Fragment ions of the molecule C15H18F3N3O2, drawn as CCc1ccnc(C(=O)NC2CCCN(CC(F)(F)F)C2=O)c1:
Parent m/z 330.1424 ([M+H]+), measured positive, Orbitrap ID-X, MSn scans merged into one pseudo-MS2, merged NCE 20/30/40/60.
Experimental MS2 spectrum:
55.018 -> I=6 / 79.054 -> I=7 / 95.049 -> I=4 / 110.021 -> I=40 / 112.037 -> I=6 / 118.052 -> I=15 / 124.076 -> I=48 / 133.076 -> I=23 / 152.068 -> I=100 / 180.063 -> I=20 / 312.132 -> I=11 / 330.142 -> I=37
